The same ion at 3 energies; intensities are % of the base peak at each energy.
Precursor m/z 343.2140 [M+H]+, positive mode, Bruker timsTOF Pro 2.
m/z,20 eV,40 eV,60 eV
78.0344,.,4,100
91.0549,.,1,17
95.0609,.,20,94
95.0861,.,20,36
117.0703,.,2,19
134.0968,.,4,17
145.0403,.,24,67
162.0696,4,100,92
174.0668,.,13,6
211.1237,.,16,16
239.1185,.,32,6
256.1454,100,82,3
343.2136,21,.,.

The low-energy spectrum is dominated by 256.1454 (C15H18N3O+), the high-energy spectrum by 78.0344 (C5H4N+).
Question: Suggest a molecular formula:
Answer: C19H26N4O2
Question: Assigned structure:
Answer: O=c1cc(NCC2(N3CCOCC3)CCCCC2)nc2ccccn12
